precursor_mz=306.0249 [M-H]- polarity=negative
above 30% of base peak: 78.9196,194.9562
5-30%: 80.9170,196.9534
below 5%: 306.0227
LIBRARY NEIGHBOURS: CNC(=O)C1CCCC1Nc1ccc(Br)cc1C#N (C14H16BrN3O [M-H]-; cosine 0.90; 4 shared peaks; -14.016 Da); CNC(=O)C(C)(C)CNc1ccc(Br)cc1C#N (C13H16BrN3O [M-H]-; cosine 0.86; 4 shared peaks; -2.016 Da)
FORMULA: C13H14BrN3O
PRECURSOR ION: C13H13BrN3O-
FRAGMENTS: 194.9562 C7H4BrN2-; 78.9196 Br-
SMILES: CN1CC(Nc2ccc(Br)cc2C#N)CCC1=O
INSTRUMENT: Bruker timsTOF Pro 2
COLLISION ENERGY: 40 eV
CCS: 164.3
